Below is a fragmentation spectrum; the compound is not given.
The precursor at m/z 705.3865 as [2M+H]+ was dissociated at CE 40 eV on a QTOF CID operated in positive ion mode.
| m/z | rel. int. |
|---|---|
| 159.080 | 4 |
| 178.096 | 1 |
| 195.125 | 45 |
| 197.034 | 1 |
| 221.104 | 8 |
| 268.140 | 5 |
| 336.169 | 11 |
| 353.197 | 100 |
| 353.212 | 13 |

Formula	C20H24N4O2
Smiles	CC1C(C(=O)N2CCC(c3nc(C(N)=O)c[nH]3)CC2)C1c1ccccc1
